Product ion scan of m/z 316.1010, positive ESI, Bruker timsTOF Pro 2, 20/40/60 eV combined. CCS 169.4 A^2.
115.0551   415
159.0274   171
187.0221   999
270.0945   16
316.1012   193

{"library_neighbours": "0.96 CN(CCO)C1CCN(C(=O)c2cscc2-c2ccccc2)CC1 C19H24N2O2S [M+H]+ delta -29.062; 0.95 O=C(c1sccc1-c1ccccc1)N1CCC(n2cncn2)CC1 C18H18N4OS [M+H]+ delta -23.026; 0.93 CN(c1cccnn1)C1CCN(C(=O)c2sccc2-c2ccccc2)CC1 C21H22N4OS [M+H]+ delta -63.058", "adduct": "[M+H]+", "candidate_formulas": "C10H17N7OS2 (+0.4 ppm), C12H12F3N5O2 (-1.9 ppm), C17H17NO3S (+2.6 ppm); 48 CHNOPSFCl formulas within 10 ppm", "formula": "C17H17NO3S", "fragments": "187.0221 C11H7OS+, 159.0274 C10H7S+", "smiles": "CC1(C(=O)O)CCN(C(=O)c2sccc2-c2ccccc2)C1"}
